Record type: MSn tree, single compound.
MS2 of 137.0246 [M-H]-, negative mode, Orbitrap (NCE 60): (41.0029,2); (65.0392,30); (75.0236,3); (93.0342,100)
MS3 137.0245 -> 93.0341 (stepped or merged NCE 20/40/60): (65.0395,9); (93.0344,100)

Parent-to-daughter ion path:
C7H5O3- -(CO2)-> C6H5O-
What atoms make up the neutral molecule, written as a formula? C7H6O3
How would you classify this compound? Benzenoids > Benzene and substituted derivatives > Benzoic acids and derivatives
Natural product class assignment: Shikimates and Phenylpropanoids; Phenolic acids (C6-C1)
Any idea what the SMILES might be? O=C(O)c1ccccc1O
Name: salicylic acid
